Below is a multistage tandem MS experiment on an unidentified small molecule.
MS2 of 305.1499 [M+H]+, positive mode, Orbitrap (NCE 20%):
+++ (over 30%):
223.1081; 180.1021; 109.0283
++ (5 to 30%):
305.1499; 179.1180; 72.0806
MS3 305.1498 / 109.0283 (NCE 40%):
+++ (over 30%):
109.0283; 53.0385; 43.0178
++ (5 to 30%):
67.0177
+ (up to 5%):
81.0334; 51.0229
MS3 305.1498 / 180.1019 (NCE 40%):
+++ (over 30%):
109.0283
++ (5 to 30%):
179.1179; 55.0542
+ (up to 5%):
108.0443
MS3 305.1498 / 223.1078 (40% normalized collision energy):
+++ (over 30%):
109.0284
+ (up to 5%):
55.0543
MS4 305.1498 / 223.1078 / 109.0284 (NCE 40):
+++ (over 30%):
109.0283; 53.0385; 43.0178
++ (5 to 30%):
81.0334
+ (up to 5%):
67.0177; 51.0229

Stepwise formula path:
C16H21N2O4+, minus C10H16N2O2 gives C6H5O2+
C16H21N2O4+, minus C6H7NO2 gives C10H14NO2+
C16H21N2O4+, minus C5H6O gives C11H15N2O3+, minus C5H10N2O gives C6H5O2+
FORMULA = C16H20N2O4
SMILES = c1cc(C(=O)NCCCCNC(=O)c2ccoc2C)c(C)o1
NAME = 2-methyl-N-{4-[(2-methyl-3-furoyl)amino]butyl}-3-furamide
